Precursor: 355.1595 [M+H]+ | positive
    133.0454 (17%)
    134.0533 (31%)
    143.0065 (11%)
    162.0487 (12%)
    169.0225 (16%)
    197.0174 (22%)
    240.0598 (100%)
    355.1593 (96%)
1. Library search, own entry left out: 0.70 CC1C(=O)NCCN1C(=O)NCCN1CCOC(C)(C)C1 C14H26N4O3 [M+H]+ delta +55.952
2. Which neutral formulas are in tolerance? C18H24ClFN2O2 (+3.4 ppm), C16H26N4OS2 (-7.3 ppm), C9H17F3N10O2 (+9.7 ppm); 67 CHNOPSFCl formulas within 10 ppm
3. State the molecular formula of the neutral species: C18H24ClFN2O2
4. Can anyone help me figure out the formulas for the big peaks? 240.0598 C12H12ClFNO+, 197.0174 C10H7ClFO+, 169.0225 C9H7ClF+, 134.0533 C9H7F+, 133.0454 C9H6F+
5. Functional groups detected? amide, tertiary amine, benzene ring, morpholine, aryl fluoride, aryl chloride
6. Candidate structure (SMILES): CC1(C)COCCN1CCNC(=O)C1CC1c1c(F)cccc1Cl
7. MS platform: Bruker timsTOF Pro 2
8. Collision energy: 20/40/60 eV combined
9. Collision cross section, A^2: 182.1
